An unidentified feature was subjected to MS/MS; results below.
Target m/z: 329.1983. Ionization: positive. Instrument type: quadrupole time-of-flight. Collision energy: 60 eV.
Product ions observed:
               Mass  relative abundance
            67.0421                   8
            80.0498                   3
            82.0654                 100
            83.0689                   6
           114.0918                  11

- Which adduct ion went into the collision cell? [M+H]+
- Based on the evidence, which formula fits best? C18H24N4O2
- Structural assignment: C(c1ccc(CNC(=O)C2CC(OC)CN2C)cc1)n1cccn1
